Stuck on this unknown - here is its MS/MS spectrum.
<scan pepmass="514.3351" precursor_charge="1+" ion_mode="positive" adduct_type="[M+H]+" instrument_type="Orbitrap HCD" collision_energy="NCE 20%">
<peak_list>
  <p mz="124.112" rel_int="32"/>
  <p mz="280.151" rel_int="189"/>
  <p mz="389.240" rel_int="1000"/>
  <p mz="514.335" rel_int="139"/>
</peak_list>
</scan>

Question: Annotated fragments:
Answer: 389.240 C23H31F2N2O+, 280.151 C16H20F2NO+, 124.112 C8H14N+
Question: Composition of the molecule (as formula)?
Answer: C29H41F2N5O
Question: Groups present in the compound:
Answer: amide; tertiary amine; benzene ring; piperidine; pyrrolidine
Question: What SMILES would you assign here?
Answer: Cc1nnc(C(C)C)n1C1CC2CCC(C1)N2CCC(NC(=O)C1CCC(F)(F)CC1)c1ccccc1
Question: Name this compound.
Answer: Maraviroc
